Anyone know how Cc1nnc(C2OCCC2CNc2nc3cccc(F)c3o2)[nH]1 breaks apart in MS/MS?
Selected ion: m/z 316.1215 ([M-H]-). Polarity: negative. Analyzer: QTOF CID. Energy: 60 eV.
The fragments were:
* 110.036 <24>
* 122.072 <37>
* 150.024 <5>
* 151.031 <100>
CCS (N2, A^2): 175.7
